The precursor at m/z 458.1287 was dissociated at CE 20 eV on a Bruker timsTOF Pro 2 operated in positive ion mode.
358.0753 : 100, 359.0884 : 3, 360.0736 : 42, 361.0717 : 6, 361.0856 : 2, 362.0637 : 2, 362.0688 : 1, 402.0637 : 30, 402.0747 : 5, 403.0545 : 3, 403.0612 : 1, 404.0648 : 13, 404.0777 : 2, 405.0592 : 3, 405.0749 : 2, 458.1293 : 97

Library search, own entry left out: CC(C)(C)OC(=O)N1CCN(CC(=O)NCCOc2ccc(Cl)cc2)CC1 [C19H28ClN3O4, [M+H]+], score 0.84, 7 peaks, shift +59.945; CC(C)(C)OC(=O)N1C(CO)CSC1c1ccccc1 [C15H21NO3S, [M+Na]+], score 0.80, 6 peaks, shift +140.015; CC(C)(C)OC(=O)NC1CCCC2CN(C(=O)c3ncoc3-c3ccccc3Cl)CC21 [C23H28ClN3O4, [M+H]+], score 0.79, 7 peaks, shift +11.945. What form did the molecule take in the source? [M+Na]+. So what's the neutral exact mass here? 435.1383. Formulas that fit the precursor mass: C13H28Cl2FN7O2S (+2.0 ppm), C21H26ClN3O3S (+2.6 ppm), C32H18FN (-6.5 ppm), C15H22F5N3O6 (-7.8 ppm); 209 CHNOPSFCl formulas within 10 ppm. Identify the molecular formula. C21H26ClN3O3S. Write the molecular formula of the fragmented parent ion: C21H26ClN3NaO3S+. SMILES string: CC1CC(CNC(=O)OC(C)(C)C)CN1C(=O)c1csc(-c2ccc(Cl)cc2)n1.
